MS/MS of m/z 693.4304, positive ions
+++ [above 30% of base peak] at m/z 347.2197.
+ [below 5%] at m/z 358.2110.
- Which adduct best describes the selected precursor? [2M+Na]+
- Formula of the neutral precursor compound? C18H29N3O3
- Formula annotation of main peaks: 358.2110 C18H29N3NaO3+
- Instrument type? Bruker timsTOF Pro 2
- Which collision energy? 20 eV
- CCS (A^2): 259.9
